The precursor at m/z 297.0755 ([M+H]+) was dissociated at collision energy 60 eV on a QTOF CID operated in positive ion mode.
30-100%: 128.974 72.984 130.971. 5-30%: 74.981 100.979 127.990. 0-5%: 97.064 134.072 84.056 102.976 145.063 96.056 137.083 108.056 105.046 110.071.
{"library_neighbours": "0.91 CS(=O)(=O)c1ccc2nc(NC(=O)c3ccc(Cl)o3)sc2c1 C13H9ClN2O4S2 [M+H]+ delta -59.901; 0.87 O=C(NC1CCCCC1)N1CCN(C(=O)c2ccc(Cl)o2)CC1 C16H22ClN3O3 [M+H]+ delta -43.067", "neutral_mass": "296.0676", "formula": "C12H13ClN4O3", "groups": "amide; morpholine; furan; aryl chloride", "smiles": "Cc1n[nH]c(C2CN(C(=O)c3ccc(Cl)o3)CCO2)n1"}
